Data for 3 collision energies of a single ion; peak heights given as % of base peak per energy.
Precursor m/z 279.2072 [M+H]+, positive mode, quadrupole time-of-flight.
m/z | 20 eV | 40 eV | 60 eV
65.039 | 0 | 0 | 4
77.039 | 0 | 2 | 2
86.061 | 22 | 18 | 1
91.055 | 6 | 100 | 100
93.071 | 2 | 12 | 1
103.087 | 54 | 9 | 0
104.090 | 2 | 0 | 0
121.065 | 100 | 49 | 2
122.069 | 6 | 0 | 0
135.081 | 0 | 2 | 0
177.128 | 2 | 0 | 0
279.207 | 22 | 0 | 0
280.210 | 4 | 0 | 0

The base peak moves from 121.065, C8H9O+, at the lowest energy to 91.055, C7H7+, at the highest.
fragments	121.065 C8H9O+; 103.087 C4H11N2O+; 93.071 C7H9+; 91.055 C7H7+; 86.061 C4H8NO+
formula	C16H26N2O2
smiles	CCN(C)C(=O)NC(Cc1ccccc1OC)C(C)C
name	3-ethyl-1-[1-(2-methoxyphenyl)-3-methylbutan-2-yl]-3-methylurea
